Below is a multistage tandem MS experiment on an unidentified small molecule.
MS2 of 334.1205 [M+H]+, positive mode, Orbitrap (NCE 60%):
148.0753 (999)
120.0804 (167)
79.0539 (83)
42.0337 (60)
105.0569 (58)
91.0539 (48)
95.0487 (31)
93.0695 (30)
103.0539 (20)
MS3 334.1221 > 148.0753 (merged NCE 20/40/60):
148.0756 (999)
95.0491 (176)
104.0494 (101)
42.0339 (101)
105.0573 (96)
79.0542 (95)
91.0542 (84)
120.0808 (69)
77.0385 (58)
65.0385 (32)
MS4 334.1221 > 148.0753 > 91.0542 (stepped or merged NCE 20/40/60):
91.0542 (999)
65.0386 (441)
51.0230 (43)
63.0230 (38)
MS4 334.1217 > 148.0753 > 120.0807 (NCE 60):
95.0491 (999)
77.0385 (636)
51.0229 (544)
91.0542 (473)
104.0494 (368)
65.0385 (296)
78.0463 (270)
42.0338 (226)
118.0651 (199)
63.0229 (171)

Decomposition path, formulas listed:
C16H20N3O3S+ -(C7H10N2O2S)-> C9H10NO+ -(C2H3NO)-> C7H7+
C16H20N3O3S+ -(C7H10N2O2S)-> C9H10NO+ -(CO)-> C8H10N+
Chemical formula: C16H19N3O3S. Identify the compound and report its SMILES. CCOC(=O)c1sc(NC(=O)c2ccc(N(C)C)cc2)nc1C.
